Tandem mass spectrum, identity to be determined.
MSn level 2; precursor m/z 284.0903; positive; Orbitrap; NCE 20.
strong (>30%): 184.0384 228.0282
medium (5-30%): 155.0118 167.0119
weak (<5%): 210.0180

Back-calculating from [M+H]+, 284.0903 - 1.0073 yields a neutral mass of 283.0830 Da.
Formula: C11H14ClN5O2, -2.0 ppm, RDBE 7 (one of 19 candidates at 5 ppm).
Formulas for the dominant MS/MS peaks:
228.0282 C7H7ClN5O2+, loss of butene (C4H8)
184.0384 C6H7ClN5+, loss of C5H8O2 (Boc group as isobutene + CO2)
167.0119 C6H4ClN4+, loss of C5H11NO2
155.0118 C5H4ClN4+, loss of C6H11NO2
Suggested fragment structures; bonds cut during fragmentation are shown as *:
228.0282 *OC(=O)NCc1nnc2ccc(Cl)nn12
184.0384 *NCc1nnc2ccc(Cl)nn12
167.0119 *Cc1nnc2ccc(Cl)nn12
155.0118 *c1nnc2ccc(Cl)nn12
Formula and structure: C11H14ClN5O2; CC(C)(C)OC(=O)NCc1nnc2ccc(Cl)nn12
